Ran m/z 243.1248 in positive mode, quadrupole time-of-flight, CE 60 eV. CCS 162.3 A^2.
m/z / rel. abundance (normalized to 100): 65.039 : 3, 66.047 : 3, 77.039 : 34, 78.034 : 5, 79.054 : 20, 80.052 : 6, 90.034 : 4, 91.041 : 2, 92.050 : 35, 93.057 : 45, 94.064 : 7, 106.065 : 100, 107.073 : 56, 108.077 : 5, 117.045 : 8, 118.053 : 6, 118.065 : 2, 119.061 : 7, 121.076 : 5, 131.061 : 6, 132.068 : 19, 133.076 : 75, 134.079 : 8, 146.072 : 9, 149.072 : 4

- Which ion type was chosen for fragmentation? [M+H]+
- Which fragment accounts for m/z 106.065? C7H8N+
- Which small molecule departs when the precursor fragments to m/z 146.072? C5H7NO
- Determine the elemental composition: C13H14N4O
- Write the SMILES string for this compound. Cc1ccc(Cc2noc(C(C)(C)C#N)n2)cn1
